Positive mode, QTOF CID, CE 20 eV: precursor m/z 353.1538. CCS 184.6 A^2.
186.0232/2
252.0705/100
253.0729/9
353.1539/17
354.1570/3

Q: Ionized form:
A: [M+H]+
Q: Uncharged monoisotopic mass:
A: 352.1457
Q: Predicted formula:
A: C17H24N2O4S
Q: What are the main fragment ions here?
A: 252.0705 C12H14NO3S+
Q: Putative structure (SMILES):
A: COC1CCN(C2CCCC2N(C)C(=O)c2ccc(C(=O)O)s2)C1
